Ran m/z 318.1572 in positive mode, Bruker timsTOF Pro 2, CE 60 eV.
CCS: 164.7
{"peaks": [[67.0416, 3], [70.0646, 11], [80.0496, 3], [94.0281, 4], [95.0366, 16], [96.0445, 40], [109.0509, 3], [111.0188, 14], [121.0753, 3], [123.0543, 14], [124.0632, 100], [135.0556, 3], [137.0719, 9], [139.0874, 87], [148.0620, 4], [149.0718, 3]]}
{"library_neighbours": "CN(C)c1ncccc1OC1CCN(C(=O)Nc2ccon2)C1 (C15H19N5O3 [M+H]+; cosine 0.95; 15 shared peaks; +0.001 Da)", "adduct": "[M+K]+", "formula": "C15H25N3O2", "fragments": "124.0632 C6H8N2O+; 123.0543 C6H7N2O+; 96.0445 C5H6NO+; 95.0366 C5H5NO+; 70.0646 C4H8N+", "smiles": "OC(CN1CCCC2(CCOCC2)C1)Cn1cccn1"}
